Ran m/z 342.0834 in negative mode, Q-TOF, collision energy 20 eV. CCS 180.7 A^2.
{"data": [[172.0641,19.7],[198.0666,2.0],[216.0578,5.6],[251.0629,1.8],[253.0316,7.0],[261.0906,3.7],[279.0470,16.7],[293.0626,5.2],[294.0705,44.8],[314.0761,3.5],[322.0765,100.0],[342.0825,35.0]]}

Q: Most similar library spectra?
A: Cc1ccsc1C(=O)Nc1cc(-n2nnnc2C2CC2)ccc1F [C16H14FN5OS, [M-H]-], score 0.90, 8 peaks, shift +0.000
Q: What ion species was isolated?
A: [M-H]-
Q: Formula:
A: C16H14FN5OS
Q: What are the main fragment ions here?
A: 322.0765 C16H12N5OS-
Q: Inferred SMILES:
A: Cc1ccc(C(=O)Nc2cc(-n3nnnc3C3CC3)ccc2F)s1
